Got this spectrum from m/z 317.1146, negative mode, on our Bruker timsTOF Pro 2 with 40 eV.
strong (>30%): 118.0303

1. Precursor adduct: [M-H]-
2. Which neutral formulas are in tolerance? C15H24FO2PS (0.0 ppm), C22H16F2 (-0.4 ppm), C16H18N2O5 (+1.0 ppm), C9H15FN8O4 (+5.8 ppm); 57 CHNOPSFCl formulas within 10 ppm
3. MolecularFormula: C16H18N2O5
4. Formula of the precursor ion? C16H17N2O5-
5. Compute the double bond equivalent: 9
6. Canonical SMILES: N#Cc1ccc(OCC(=O)N(CC(=O)O)C2CCOCC2)cc1
